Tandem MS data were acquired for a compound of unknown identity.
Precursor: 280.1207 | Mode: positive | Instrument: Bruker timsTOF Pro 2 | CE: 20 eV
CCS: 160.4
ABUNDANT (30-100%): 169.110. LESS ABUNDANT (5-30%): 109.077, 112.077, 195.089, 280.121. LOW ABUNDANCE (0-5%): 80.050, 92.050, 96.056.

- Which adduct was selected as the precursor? [M+H]+
- Candidate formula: C12H14FN5O2
- Output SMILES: C1(OC)CN(C(=O)c2cc(F)c[nH]2)CC1c1c[nH]nn1
